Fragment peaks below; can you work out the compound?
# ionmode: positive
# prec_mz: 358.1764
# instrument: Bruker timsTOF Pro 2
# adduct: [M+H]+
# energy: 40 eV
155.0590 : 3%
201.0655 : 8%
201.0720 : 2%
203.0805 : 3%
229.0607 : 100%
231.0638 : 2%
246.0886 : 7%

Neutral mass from [M+H]+: 358.1764 - 1.0073 = 357.1691 Da.
Q: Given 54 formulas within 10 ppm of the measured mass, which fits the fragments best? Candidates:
C19H23N3O4 +0.7 ppm, 98%
C11H27N5O6S +2.6 ppm, 100%
C17H20FN7O -6.2 ppm, 98%
Fragment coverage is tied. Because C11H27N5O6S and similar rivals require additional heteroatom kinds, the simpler C19H23N3O4 is chosen (+0.7 ppm; RDBE 10).
Annotated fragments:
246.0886 C12H12N3O3+, loss of C7H12O
229.0607 C12H9N2O3+, loss of C7H15NO
201.0655 C11H9N2O2+, loss of C8H15NO2
ID: Cc1c(C(=O)O)cnn1-c1ccc(C(=O)NC(C)C2CCOCC2)cc1  FORMULA: C19H23N3O4
